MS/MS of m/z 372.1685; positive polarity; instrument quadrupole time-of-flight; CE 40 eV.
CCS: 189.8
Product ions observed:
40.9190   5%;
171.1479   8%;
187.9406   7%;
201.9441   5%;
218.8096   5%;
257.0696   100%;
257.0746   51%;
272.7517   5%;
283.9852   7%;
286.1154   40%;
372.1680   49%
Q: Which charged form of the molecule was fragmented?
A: [M+Na]+
Q: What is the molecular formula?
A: C21H23N3O2
Q: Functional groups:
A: alcohol; nitrile; urea; benzene ring; piperidine
Q: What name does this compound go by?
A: N-({2'-cyano-[1,1'-biphenyl]-4-yl}methyl)-4-(hydroxymethyl)piperidine-1-carboxamide
Q: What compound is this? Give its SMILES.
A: N#Cc1ccccc1-c1ccc(CNC(=O)N2CCC(CO)CC2)cc1
